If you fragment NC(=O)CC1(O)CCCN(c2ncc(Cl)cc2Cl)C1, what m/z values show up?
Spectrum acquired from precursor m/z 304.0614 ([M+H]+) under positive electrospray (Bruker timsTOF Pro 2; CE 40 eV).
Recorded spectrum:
<77.0385, 5>  <79.0542, 8>(C6H7+)  <81.0697, 5>(C6H9+)  <96.0805, 4>(C6H10N+)  <124.0760, 10>(C7H10NO+)  <145.9565, 3>(C5H2Cl2N+)  <162.9831, 11>(C5H5Cl2N2+)  <174.9831, 48>(C6H5Cl2N2+)  <212.9988, 4>(C9H7Cl2N2+)  <226.0062, 4>(C10H8Cl2N2+)
<241.0299, 100>(C11H11Cl2N2+)
CCS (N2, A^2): 160.3
